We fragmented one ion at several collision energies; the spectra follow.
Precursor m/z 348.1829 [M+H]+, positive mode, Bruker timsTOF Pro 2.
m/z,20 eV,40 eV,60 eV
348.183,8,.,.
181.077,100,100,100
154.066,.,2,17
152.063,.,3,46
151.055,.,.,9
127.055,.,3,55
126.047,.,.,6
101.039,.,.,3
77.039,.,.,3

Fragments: 181.077 C12H9N2+, 154.066 C11H8N+, 152.063 C12H8+, 127.055 C10H7+
Formula: C20H21N5O
Smiles: Cn1nccc1C1OCCC1NCc1ccc(C#Cc2cn[nH]c2)cc1
